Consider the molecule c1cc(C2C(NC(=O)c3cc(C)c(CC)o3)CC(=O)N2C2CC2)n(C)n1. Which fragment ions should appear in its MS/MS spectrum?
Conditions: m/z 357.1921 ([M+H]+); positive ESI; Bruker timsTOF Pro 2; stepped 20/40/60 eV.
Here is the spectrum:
Product m/z	Rel. Int.	annotation
137.0606	100	C8H9O2+
154.0869	7	C8H12NO2+
176.1191	17	C10H14N3+
204.1139	37	C11H14N3O+
272.1401	11	C15H18N3O2+
275.1395	8	C15H19N2O3+
300.1347	55	C16H18N3O3+
357.1929	23	C19H25N4O3+
Ion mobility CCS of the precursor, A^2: 194.5
